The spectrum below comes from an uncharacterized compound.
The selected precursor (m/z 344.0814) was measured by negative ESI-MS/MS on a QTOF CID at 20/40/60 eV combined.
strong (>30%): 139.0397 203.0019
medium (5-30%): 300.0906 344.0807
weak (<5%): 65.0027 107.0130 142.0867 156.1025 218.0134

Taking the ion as [M-H]-, the neutral mass is 344.0814 + 1.0073 = 345.0887 Da.
Of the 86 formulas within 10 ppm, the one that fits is C14H19NO7S (+1.3 ppm, RDBE 6).
Candidate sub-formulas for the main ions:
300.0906 C13H18NO5S-, loss of carbon dioxide (CO2)
203.0019 C7H7O5S-, loss of C7H11NO2
139.0397 C7H7O3-, loss of C7H11NO4S
65.0027 C4HO-, loss of C10H17NO6S
Match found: C14H19NO7S / C1CCN(S(=O)(=O)c2cc(C(=O)OC)c(C)o2)C(C)(C(=O)O)C1
